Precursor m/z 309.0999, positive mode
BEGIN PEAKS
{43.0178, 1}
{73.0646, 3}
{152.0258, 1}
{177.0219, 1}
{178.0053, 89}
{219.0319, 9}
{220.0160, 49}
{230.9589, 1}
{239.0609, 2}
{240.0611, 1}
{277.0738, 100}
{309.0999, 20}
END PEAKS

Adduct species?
[M+H]+
Possible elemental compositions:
C15H17ClN2O3 (-0.5 ppm), C8H16F4N4O2S (-1.3 ppm), C8H14ClFN8O2 (+4.5 ppm); 27 CHNOPSFCl formulas within 5 ppm
Formula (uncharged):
C15H17ClN2O3
Formula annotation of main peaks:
277.0738 C14H14ClN2O2+, 220.0160 C11H7ClNO2+, 219.0319 C11H8ClN2O+, 178.0053 C9H5ClNO+, 73.0646 C4H9O+
Functional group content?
amide, methoxy, benzene ring, aryl chloride
Compound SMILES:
COCC(C)NC(=O)c1c(-c2ccccc2Cl)noc1C
MS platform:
Orbitrap ID-X
CE:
20% (normalized)
